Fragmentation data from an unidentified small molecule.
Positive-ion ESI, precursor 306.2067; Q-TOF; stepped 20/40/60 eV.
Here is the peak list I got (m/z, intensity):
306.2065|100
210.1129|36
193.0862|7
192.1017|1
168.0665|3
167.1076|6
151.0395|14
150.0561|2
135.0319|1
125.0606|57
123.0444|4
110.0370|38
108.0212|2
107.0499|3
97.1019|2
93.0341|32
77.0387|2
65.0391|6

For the [M+H]+ case the neutral comes to 306.2067 - 1.0073 = 305.1994 Da.
Formula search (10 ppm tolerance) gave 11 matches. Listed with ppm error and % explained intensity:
C18H27NO3 +1.1 ppm, 99%
C11H27N7OS -1.2 ppm, 36%
C13H28ClN5O +3.9 ppm, 53%
C12H28N5O2P +4.5 ppm, 80%
C11H24FN7O2 +6.1 ppm, 72%
Selected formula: C18H27NO3 (error +1.1 ppm, RDBE 6).
Given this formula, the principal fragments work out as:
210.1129 C11H16NO3+, loss of C7H12
193.0862 C11H13O3+, loss of C7H15N
167.1076 C10H15O2+, loss of C8H13NO
151.0395 C8H7O3+, loss of C10H21N
125.0606 C7H9O2+, loss of C11H19NO
93.0341 C6H5O+, loss of C12H23NO2
65.0391 C5H5+, loss of C13H23NO3
Substructure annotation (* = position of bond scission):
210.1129 *NC(=O)c1ccc(OCCC)c(OC)c1
193.0862 *C(=O)c1ccc(OCCC)c(OC)c1
167.1076 *c1ccc(OCCC)c(OC)c1
151.0395 *Oc1ccc(C(*)=O)cc1OC
Here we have N-cycloheptyl-3-methoxy-4-propoxybenzamide, C18H27NO3, whose SMILES is c1cc(OCCC)c(OC)cc1C(=O)NC1CCCCCC1.
